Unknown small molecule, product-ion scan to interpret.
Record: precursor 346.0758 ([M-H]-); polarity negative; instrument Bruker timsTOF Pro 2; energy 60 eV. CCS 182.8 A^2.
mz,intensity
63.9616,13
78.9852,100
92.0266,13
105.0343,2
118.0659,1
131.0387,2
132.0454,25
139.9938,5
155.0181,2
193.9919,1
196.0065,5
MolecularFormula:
C17H17NO5S
Name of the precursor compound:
(2S)-2-[(3-methanesulfonylphenyl)formamido]-3-phenylpropanoic acid
Translate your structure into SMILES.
CS(=O)(=O)c1cccc(C(=O)NC(Cc2ccccc2)C(=O)O)c1
